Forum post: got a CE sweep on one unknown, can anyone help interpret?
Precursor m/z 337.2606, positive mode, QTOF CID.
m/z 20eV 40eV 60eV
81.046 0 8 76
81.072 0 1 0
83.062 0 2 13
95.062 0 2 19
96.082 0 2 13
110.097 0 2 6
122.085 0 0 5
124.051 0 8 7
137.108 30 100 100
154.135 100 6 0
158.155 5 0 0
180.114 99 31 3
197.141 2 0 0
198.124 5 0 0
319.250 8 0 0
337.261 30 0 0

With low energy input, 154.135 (C8H16N3+) is the prominent product ion; with high energy input, 137.108 (C8H13N2+) is.
1. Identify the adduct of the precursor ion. [M+H]+
2. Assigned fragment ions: 180.114 C9H14N3O+, 154.135 C8H16N3+, 137.108 C8H13N2+, 96.082 C6H10N+, 95.062 C5H7N2+, 83.062 C4H7N2+, 81.046 C4H5N2+
3. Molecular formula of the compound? C18H32N4O2
4. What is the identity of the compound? 1-(2-cyclohexyl-1-hydroxypropan-2-yl)-3-{[1-(2-methylpropyl)-1H-imidazol-2-yl]methyl}urea
5. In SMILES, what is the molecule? CC(C)Cn1ccnc1CNC(=O)NC(C)(CO)C1CCCCC1
